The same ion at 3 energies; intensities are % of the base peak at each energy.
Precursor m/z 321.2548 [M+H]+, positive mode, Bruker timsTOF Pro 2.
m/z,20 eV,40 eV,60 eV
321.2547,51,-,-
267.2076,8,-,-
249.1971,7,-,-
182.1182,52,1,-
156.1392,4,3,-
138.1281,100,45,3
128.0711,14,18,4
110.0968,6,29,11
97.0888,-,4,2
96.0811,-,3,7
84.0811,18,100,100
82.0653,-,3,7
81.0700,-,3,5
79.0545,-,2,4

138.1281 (C9H16N+) dominates at low energy and 84.0811 (C5H10N+) at high energy.
FRAGMENTS	182.1182 C10H16NO2+, 138.1281 C9H16N+, 128.0711 C6H10NO2+, 110.0968 C7H12N+, 84.0811 C5H10N+
FORMULA	C19H32N2O2
SMILES	O=C(NC1CC1C1CCCCC1)N1CCCC(OC2CCC2)C1
